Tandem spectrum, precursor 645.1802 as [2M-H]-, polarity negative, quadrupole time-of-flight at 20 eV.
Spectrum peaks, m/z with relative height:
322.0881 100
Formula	C14H17N3O4S
